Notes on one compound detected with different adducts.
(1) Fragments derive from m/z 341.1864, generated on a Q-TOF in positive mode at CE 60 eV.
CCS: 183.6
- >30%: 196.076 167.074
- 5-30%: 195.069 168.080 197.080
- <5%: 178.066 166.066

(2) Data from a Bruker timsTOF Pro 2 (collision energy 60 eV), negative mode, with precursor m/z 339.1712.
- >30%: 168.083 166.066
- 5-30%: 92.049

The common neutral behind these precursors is 340.1791 from 341.1864 as [M+H]+, 340.1785 from 339.1712 as [M-H]-.
Anyone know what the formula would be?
C20H24N2O3
Which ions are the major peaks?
from the [M-H]- precursor, 168.083 C12H10N-; 166.066 C12H8N-; 92.049 C6H6N-
Structure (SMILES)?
O=C(NCC1(CCO)CCOC1)c1ccccc1Nc1ccccc1
